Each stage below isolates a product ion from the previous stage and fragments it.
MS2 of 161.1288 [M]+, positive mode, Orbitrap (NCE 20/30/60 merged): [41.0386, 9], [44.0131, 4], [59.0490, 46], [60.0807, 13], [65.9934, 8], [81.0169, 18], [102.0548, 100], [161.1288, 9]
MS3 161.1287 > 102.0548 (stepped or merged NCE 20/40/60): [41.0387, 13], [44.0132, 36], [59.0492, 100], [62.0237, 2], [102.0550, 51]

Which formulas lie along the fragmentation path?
C7H17N2O2+ -(C3H9N)-> C4H8NO2+
FORMULA	C7H17N2O2+
CLASS	Organonitrogen compounds / Quaternary ammonium salts
SMILES	CC(C[N+](C)(C)C)OC(N)=O
NAME	bethanechol
